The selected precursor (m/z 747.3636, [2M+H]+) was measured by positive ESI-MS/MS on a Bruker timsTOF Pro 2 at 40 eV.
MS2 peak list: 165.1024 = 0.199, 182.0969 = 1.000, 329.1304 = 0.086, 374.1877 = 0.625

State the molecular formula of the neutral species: C23H23N3O2. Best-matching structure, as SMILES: CCNC(=O)c1cccc(NC(=O)CNc2ccccc2-c2ccccc2)c1. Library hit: 3-[2-({[1,1'-biphenyl]-2-yl}amino)acetamido]-N-ethylbenzamide.
